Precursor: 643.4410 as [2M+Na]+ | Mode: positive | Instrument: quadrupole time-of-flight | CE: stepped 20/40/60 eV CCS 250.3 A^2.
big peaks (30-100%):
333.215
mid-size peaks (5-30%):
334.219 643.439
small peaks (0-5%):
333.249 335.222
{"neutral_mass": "310.2256", "formula": "C17H30N2O3"}
